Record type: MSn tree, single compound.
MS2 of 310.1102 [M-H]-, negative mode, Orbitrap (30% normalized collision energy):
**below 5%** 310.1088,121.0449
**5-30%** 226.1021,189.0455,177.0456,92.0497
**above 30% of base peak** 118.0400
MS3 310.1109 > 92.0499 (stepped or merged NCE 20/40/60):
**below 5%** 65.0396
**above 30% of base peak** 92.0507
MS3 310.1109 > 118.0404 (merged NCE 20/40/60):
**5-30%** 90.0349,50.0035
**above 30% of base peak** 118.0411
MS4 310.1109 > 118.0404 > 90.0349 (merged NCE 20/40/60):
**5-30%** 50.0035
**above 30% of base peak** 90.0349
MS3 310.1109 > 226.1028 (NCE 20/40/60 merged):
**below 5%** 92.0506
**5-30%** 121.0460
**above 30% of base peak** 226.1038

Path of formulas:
C16H13FN5O- -(C10H9FN2O)-> C6H4N3- -(N2)-> C6H4N-
1. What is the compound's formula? C16H14FN5O
2. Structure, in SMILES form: n1(CC(=O)NN=C(C)c2ccc(F)cc2)nc2ccccc2n1
